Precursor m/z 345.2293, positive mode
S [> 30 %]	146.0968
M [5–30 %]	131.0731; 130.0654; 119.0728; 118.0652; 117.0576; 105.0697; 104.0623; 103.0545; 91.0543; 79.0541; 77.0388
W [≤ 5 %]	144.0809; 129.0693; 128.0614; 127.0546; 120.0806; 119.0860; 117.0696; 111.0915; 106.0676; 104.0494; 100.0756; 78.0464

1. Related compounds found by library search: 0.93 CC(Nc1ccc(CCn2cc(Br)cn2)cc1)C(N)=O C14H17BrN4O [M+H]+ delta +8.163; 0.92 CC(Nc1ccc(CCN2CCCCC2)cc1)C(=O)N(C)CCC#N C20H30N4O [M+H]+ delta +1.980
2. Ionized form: [M+H]+
3. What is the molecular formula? C19H28N4O2
4. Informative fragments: 91.0543 = benzyl/tropylium; 77.0388 = phenyl
5. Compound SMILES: CC(Nc1ccc(CCN2CCOCC2)cc1)C(=O)N(C)CCC#N
6. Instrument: Bruker timsTOF Pro 2
7. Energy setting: 60 eV
8. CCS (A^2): 179.7
